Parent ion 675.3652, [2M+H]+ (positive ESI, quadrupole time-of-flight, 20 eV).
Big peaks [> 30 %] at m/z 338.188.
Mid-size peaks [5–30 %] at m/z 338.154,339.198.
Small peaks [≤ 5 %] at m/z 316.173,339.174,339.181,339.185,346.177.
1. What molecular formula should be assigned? C20H23N3O2
2. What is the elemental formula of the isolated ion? C40H47N6O4+
